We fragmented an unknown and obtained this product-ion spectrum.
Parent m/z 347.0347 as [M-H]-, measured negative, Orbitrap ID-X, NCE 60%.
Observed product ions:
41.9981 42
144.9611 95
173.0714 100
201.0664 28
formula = C17H14Cl2N2O2
smiles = O=C(Nc1ccc(N2CCCC2=O)cc1)c1ccc(Cl)c(Cl)c1
